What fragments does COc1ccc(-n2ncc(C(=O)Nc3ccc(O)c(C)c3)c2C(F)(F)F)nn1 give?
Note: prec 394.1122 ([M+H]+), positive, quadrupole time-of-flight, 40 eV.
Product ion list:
dominant, 30-100%: 354.1013 [C17H13FN5O3+]
intermediate, 5-30%: 77.0394 79.0550 107.0500 228.0539 251.0387 255.0886 271.0448 [C10H6F3N4O2+] 299.0952 306.0994 334.0947 [C17H12N5O3+]
CCS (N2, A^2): 189.8
